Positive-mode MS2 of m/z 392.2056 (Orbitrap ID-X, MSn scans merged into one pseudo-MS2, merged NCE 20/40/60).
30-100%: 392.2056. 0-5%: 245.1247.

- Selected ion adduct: [M+Na]+
- Which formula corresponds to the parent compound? C20H27N5O2
- Functional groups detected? amide, benzene ring
- Best-matching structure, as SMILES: CCC(C(=O)Nc1ncn(CC(=O)N2CCCCCC2)n1)c1ccccc1
